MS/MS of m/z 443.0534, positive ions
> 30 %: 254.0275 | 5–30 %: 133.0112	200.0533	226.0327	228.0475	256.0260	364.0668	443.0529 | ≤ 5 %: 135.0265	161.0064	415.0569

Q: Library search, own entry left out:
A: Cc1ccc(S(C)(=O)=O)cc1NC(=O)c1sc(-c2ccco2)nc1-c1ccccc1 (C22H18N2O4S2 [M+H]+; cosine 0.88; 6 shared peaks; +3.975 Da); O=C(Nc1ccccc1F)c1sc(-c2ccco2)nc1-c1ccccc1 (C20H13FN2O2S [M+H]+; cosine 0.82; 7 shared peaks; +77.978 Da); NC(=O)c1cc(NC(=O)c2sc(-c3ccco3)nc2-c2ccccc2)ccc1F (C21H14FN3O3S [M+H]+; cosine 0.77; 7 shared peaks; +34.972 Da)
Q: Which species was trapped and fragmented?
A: [M+H]+
Q: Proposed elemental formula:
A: C21H15FN2O4S2
Q: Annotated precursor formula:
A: C21H16FN2O4S2+
Q: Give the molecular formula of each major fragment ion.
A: 254.0275 C14H8NO2S+; 228.0475 C13H10NOS+; 226.0327 C13H8NOS+; 200.0533 C12H10NS+
Q: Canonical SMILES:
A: CS(=O)(=O)c1ccc(F)c(NC(=O)c2sc(-c3ccco3)nc2-c2ccccc2)c1
Q: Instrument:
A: Bruker timsTOF Pro 2
Q: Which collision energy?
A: 40 eV
Q: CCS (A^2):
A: 191.0
